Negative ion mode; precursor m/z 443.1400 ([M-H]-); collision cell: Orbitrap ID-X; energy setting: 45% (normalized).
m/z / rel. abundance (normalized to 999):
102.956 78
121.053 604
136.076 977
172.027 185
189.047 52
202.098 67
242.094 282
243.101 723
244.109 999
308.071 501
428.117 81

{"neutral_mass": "444.1467", "precursor_ion": "C21H23N4O5S-", "fragments": "428.117 C20H20N4O5S-; 244.109 C13H14N3O2-; 242.094 C13H12N3O2-; 202.098 C11H12N3O-; 136.076 C8H10NO-", "neutral_losses": "CH3 (a methyl radical) to 428.117", "formula": "C21H24N4O5S", "rdbe": "12", "groups": "amide; methoxy; aniline nitrogen; sulfonamide; benzene ring; pyrrolidine; furan", "smiles": "COc1ccc(NS(=O)(=O)c2cc(-c3[nH]ncc3C(=O)N3CCCC3)oc2C)c(C)c1", "name": "N-(4-METHOXY-2-METHYLPHENYL)-2-METHYL-5-[4-(PYRROLIDINE-1-CARBONYL)-1H-PYRAZOL-5-YL]FURAN-3-SULFONAMIDE"}
